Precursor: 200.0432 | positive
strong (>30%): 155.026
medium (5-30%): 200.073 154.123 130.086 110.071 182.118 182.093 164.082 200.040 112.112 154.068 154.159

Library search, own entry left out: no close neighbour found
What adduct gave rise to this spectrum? [M+Na]+
Formulas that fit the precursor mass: C8H7N3O2 (+0.9 ppm)
Which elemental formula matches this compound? C8H7N3O2
Instrument: Orbitrap ID-X
Which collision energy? NCE 20%
